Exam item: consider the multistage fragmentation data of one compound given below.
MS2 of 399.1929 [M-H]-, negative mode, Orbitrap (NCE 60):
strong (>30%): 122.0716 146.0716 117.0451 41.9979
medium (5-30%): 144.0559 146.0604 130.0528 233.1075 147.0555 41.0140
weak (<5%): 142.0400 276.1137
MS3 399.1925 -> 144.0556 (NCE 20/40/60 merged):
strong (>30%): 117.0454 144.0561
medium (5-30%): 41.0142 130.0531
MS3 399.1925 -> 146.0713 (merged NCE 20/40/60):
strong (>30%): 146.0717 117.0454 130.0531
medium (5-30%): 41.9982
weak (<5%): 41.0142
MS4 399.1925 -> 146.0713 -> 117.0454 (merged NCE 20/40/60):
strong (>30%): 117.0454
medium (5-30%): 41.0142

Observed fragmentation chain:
C23H23N6O- -(C15H17N3O)-> C8H6N3-
C23H23N6O- -(C15H15N3O)-> C8H8N3- -(CH3N)-> C7H5N2-
- Empirical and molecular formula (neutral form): C23H24N6O
- Give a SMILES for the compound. Cc1cc(C)nc(NC(Cc2ccccc2)C(=O)NCc2nc3ccccc3[nH]2)n1
